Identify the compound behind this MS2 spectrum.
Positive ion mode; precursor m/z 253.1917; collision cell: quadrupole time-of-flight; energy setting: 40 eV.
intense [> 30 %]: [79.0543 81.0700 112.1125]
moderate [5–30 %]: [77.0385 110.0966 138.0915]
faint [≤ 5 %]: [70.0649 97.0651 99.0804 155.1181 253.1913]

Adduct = [M+H-H2O]+
Formula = C14H26N2O3
Smiles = CN(CC1(O)CCCC1)C(=O)NC1CCCOCC1
